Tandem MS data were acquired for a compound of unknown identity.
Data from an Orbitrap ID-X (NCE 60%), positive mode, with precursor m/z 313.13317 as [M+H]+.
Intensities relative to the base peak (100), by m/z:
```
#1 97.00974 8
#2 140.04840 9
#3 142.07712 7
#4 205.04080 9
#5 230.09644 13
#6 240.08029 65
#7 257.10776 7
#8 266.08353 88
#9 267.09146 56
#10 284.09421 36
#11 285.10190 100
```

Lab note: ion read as [M+H]+, so M = 313.13317 - 1.0073 = 312.1259 Da.
Accurate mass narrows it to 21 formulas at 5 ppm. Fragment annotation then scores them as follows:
C11H14F2N8O +0.1 ppm, 96%
C13H17F5N2O -0.7 ppm, 92%
C13H20N4O3S +0.9 ppm, 96%
C21H16N2O -1.2 ppm, 93%
C11H22F2N4S2 +1.6 ppm, 93%
Tie-break: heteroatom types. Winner C21H16N2O (-1.2 ppm, RDBE 15); runner-up C11H14F2N8O needs more element kinds.
Fragment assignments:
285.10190 C19H13N2O+, loss of ethylene (C2H4)
284.09421 C19H12N2O+, loss of C2H5
267.09146 C19H11N2+, loss of ethanol (C2H6O)
266.08353 C19H10N2+, loss of C2H7O
257.10776 C18H13N2+, loss of C3H4O
240.08029 C18H10N+, loss of C3H7NO
230.09644 C17H12N+, loss of C4H5NO
Annotation: CCOc1nc2c(c(-c3ccccc3)c1C#N)Cc1ccccc1-2, C21H16N2O
